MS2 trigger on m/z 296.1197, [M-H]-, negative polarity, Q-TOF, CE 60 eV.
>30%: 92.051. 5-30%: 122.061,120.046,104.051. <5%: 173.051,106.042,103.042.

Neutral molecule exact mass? 297.1277. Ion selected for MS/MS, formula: C17H15FN3O-. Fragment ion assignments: 122.061 C7H8NO-; 120.046 C7H6NO-; 104.051 C7H6N-. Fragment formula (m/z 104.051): C7H6N-. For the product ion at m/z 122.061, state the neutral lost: C10H7FN2. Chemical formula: C17H16FN3O. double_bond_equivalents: 11. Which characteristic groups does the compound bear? alcohol; aniline nitrogen; benzene ring; pyrazole; aryl fluoride. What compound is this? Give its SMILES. OCc1cccc(NCc2c[nH]nc2-c2ccc(F)cc2)c1.
